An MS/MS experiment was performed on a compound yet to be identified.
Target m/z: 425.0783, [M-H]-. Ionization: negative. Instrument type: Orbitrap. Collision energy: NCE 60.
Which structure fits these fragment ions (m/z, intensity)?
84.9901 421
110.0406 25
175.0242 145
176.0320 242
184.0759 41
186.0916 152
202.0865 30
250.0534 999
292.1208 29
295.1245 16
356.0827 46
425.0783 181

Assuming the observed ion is [M-H]-, M is 425.0783 + 1.0073 = 426.0856 Da.
Mass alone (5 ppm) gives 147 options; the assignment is C19H17F3N2O4S, error -1.3 ppm, RDBE 11.
What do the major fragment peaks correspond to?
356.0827 C18H16N2O4S-, loss of CF3
250.0534 C12H12NO3S-, loss of C7H4F3NO
186.0916 C12H12NO-, loss of C7H4F3NO3S
184.0759 C12H10NO-, loss of C7H6F3NO3S
84.9901 CF3O-, loss of C18H16N2O3S
Substructures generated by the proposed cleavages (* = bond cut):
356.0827 *Oc1ccc(NS(=O)(=O)c2cc3c4c(c2)CCC(=O)N4CCC3)cc1
250.0534 *S(=O)(=O)c1cc2c3c(c1)CCC(=O)N3CCC2
186.0916 *c1cc2c3c(c1)CCC(=O)N3CCC2
184.0759 *c1cc2c3c(c1)CCC(=O)N3CCC2
Annotation: C1CCN2C(=O)CCc3cc(S(=O)(=O)Nc4ccc(OC(F)(F)F)cc4)cc1c32, C19H17F3N2O4S
